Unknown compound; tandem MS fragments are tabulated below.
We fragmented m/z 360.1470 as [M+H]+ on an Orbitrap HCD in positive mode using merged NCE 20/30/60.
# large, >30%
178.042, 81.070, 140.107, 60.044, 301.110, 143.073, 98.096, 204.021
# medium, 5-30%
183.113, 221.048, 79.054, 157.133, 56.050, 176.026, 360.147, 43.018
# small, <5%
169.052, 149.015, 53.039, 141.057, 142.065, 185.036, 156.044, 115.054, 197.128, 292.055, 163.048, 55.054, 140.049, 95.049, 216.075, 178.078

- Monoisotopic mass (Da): 359.1401
- Major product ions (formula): 301.110 C17H18ClN2O+; 204.021 C11H7ClNO+; 178.042 C10H9ClN+; 143.073 C10H9N+; 140.107 C8H14NO+; 98.096 C6H12N+; 81.070 C6H9+; 60.044 C2H6NO+
- Which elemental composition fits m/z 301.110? C17H18ClN2O+
- m/z 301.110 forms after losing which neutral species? C2H5NO
- Give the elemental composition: C19H22ClN3O2
- Proposed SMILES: CC(=O)NC1CCC(NC(=O)c2cc(-c3ccc(Cl)cc3)c[nH]2)CC1
- Give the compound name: 4-(4-chlorophenyl)-N-(4-acetamidocyclohexyl)-1H-pyrrole-2-carboxamide
